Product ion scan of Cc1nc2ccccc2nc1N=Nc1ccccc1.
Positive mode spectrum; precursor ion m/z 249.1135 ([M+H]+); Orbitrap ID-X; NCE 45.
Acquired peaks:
tall | 95.0489 104.0491 119.0603 146.0712
medium | 80.0494 105.0445 [C6H5N2+] 129.0444 [C8H5N2+] 144.0682 [C9H8N2+] 232.0869 [C15H10N3+]
